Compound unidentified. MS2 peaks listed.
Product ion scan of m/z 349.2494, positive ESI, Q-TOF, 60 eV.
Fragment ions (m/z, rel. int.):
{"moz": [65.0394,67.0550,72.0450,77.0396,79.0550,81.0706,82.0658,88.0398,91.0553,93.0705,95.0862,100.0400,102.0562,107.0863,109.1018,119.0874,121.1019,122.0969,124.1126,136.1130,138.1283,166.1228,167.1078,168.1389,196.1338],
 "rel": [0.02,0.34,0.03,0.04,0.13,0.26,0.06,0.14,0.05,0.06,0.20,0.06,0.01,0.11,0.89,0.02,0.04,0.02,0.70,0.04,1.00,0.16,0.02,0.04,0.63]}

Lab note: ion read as [M+H]+, so M = 349.2494 - 1.0073 = 348.2421 Da.
With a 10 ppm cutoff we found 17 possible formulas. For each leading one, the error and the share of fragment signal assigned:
C13H32N8OS +0.4 ppm, 94%
C20H32N2O3 +2.4 ppm, 100%
C14H33N6O2P +5.3 ppm, 98%
C13H29FN8O2 +6.8 ppm, 100%
C15H30F2N6O -8.0 ppm, 96%
Candidate C20H32N2O3 preferred (+2.4 ppm, RDBE 6); candidates such as C13H29FN8O2 achieve the same coverage only with more heteroatom kinds.
Observed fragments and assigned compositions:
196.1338 C11H18NO2+, loss of C9H15NO
166.1228 C10H16NO+, loss of C10H17NO2
138.1283 C9H16N+, loss of C11H17NO3
124.1126 C8H14N+, loss of C12H19NO3
109.1018 C8H13+, loss of C12H20N2O3
95.0862 C7H11+, loss of C13H22N2O3
88.0398 C3H6NO2+, loss of C17H27NO
81.0706 C6H9+, loss of C14H24N2O3
67.0550 C5H7+, loss of C15H26N2O3
Structure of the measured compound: 1-(octahydro-1H-indol-1-yl)-2-[2-(octahydro-1H-indol-1-yl)-2-oxoethoxy]ethan-1-one, C20H32N2O3, C(=O)(COCC(=O)N1CCC2CCCCC21)N1CCC2CCCCC21.
Alternative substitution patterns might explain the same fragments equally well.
